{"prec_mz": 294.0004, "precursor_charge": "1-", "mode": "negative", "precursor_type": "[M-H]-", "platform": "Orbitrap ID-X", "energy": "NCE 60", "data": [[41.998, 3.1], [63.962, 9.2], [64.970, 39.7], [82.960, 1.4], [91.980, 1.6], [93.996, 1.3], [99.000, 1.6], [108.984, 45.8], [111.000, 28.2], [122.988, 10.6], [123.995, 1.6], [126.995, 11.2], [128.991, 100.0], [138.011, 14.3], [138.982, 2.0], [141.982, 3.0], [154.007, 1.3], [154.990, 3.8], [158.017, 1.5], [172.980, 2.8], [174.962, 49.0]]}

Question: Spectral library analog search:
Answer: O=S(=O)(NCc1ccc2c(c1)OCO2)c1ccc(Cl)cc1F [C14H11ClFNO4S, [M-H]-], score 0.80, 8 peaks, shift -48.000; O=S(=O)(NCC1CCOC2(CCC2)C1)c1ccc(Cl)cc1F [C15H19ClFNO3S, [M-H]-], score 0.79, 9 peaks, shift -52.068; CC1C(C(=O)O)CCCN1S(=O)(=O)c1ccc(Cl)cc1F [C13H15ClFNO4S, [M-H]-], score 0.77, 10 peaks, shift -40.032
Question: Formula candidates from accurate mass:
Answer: C10H11ClFNO4S (-1.6 ppm), C7H9ClF3NO6 (+2.1 ppm), C11H12ClF2NS2 (+3.1 ppm), C9F3N7O2 (+3.8 ppm), C10H9Cl2F2N3O (-4.7 ppm); 30 CHNOPSFCl formulas within 5 ppm
Question: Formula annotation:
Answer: C10H11ClFNO4S
Question: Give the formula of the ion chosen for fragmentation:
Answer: C10H10ClFNO4S-
Question: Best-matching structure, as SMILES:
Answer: CN(CCC(=O)O)S(=O)(=O)c1ccc(Cl)cc1F
